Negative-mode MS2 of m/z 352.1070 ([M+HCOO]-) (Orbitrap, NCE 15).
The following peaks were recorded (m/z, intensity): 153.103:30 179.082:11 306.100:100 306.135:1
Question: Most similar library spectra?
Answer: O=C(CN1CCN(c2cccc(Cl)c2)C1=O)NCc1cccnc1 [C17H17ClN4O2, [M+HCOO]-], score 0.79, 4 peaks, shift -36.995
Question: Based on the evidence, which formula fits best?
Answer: C15H18ClN3O2
Question: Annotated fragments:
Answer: 306.100 C15H17ClN3O2-
Question: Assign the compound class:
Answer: Benzenoids > Benzene and substituted derivatives > N-phenylureas
Question: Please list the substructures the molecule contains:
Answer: amide, urea, benzene ring, aryl chloride
Question: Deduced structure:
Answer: c1cc(Cl)ccc1NC(=O)NNC(=O)C1C2CCCCC21
